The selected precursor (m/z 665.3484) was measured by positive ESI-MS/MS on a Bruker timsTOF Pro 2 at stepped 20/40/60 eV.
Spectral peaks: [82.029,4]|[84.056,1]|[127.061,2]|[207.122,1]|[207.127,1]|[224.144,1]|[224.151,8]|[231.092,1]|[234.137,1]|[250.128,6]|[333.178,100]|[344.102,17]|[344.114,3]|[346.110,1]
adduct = [2M+H]+
neutral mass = 332.1709
formula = C14H20N8O2
fragments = 333.178 C14H21N8O2+; 224.151 C10H18N5O+; 82.029 C4H4NO+
rdbe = 9
smiles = n1(C)nncc1C(=O)NC1CCCCC1NC(=O)c1cnnn1C
